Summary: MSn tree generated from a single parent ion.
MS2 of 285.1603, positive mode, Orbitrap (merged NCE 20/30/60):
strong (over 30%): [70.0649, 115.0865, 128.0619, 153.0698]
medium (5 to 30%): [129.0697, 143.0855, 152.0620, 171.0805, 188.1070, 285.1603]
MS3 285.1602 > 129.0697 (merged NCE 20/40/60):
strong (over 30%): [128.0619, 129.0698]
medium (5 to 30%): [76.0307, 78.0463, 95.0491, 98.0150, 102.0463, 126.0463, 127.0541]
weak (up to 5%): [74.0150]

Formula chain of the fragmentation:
C17H21N2O2+ -(C7H12N2O2)-> C10H9+
Q: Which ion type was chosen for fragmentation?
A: [M+H]+
Q: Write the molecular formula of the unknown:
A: C17H20N2O2
Q: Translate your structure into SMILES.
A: C#CCOC1Cc2ccccc2C1NC(=O)C1CCCN1
